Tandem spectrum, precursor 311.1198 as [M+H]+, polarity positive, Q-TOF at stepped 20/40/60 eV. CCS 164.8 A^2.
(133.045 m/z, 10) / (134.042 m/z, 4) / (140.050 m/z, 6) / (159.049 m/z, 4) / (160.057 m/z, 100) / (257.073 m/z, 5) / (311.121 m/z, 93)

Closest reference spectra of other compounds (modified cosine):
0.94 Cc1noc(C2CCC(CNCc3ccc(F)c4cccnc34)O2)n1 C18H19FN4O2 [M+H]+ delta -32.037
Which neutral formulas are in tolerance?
C13H18F4N2S (-0.5 ppm), C18H15FN2O2 (+2.5 ppm), C10H19FN4O4S (+4.6 ppm), C18H18N2OS (-4.7 ppm), C12H17F3N2O4 (-4.9 ppm); 44 CHNOPSFCl formulas within 10 ppm
Formula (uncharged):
C18H15FN2O2
Any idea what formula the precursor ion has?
C18H16FN2O2+
Label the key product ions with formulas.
257.073 C14H10FN2O2+; 160.057 C10H7FN+; 159.049 C10H6FN+
How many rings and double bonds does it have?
12
In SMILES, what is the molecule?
O=C1C2CC=CCC2C(=O)N1Cc1cc(F)cc2cccnc12
What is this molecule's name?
2-[(6-fluoroquinolin-8-yl)methyl]-2,3,3a,4,7,7a-hexahydro-1H-isoindole-1,3-dione
